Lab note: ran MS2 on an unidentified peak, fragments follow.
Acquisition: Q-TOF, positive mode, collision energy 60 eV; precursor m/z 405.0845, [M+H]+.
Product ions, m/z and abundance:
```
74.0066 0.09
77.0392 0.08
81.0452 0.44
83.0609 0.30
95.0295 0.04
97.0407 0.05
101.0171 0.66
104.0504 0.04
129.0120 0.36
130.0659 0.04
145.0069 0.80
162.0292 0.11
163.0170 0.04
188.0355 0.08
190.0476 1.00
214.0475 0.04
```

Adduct [M+H]+ -> M = 405.0845 - 1.0073 = 404.0772 Da
Accurate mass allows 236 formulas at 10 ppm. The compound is C15H15F3N4O4S (+1.5 ppm, 9 rings plus double bonds).
Interpreting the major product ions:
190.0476 C8H7F3NO+, loss of C7H9N3O3S
145.0069 C4H5N2O2S+, loss of C11H11F3N2O2
129.0120 C4H5N2OS+, loss of C11H11F3N2O3
101.0171 C3H5N2S+, loss of C12H11F3N2O4
81.0452 C4H5N2+, loss of C11H11F3N2O4S
Answer: C15H15F3N4O4S, c1c(OC(F)(F)F)cccc1N1CCC(NS(=O)(=O)c2cn(C)cn2)C1=O
